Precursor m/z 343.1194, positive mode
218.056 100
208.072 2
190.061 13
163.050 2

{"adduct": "[M+H]+", "neutral_mass": "342.1128", "formula": "C17H15FN4O3", "fragments": "218.056 C10H8N3O3+; 190.061 C9H8N3O2+", "groups": "amide, benzene ring, pyridine, aryl fluoride", "name": "N-(2-FLUORO-5-METHYLPHENYL)-2-[5-(5-METHYL-1,3,4-OXADIAZOL-2-YL)-2-OXO-1,2-DIHYDROPYRIDIN-1-YL]ACETAMIDE", "smiles": "Cc1ccc(F)c(NC(=O)Cn2cc(-c3nnc(C)o3)ccc2=O)c1", "instrument": "Orbitrap ID-X", "collision_energy": "NCE 20%"}
